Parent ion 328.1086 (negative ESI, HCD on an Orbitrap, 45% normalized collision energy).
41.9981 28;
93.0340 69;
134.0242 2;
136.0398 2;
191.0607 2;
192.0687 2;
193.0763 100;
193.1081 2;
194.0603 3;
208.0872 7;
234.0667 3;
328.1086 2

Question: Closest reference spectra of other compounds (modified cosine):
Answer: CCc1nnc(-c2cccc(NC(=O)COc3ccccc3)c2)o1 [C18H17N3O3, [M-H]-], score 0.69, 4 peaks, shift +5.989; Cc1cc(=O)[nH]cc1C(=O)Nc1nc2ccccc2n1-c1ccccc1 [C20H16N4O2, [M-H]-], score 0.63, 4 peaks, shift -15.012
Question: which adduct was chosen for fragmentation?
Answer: [M-H]-
Question: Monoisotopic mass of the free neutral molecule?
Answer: 329.1164
Question: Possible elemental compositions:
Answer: C12H16F5N3O2 (-1.2 ppm), C20H15N3O2 (-1.7 ppm), C11H17FN7O2P (-2.0 ppm), C13H20FN5S2 (+4.4 ppm); 29 CHNOPSFCl formulas within 5 ppm
Question: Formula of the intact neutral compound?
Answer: C20H15N3O2
Question: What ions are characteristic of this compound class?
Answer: 41.9981 = cyanate
Question: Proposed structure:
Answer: O=C(NNc1c2ccccc2nc2ccccc12)c1ccc(O)cc1
